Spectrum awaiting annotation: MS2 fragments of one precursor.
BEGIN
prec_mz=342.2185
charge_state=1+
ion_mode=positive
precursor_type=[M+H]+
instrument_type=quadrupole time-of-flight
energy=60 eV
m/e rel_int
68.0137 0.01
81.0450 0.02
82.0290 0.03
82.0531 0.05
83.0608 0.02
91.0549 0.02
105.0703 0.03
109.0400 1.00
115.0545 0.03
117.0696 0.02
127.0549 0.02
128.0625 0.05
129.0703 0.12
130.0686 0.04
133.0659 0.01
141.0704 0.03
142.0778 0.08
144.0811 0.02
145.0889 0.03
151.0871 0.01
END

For [M+H]+ the neutral molecule weighs 342.2185 - 1.0073 = 341.2112.
Q: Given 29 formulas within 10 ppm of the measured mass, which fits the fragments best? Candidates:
C17H28FN3O3 -0.7 ppm, 85%
C20H27N3O2 +2.6 ppm, 96%
C13H24FN9O +7.1 ppm, 94%
Coverage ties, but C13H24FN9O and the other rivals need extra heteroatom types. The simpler C20H27N3O2 is right (+2.6 ppm; RDBE 9).
My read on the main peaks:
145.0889 C10H11N+, loss of C10H17N2O2
142.0778 C11H10+, loss of C9H18N3O2
129.0703 C10H9+, loss of C10H19N3O2
128.0625 C10H8+, loss of C10H20N3O2
109.0400 C5H5N2O+, loss of C15H23NO
82.0531 C4H6N2+, loss of C16H22NO2
Explained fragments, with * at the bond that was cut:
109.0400 *C(=O)c1cn(*)nc1C
82.0531 *c1cn(*)nc1C
Matched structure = N-[(1-ethyl-3,4-dihydro-1H-2-benzopyran-1-yl)methyl]-3-methyl-1-(propan-2-yl)-1H-pyrazole-4-carboxamide, C20H27N3O2, CCC1(CNC(=O)c2cn(C(C)C)nc2C)OCCc2ccccc21
